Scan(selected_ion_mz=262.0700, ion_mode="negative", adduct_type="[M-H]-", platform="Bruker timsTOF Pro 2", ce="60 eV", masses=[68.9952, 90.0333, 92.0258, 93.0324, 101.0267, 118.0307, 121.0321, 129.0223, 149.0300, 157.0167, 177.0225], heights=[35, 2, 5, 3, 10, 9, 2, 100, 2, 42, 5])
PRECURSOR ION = C11H11F3NO3-
FORMULA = C11H12F3NO3
RDBE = 5
SMILES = COc1ccc(C(NC(=O)CO)C(F)(F)F)cc1
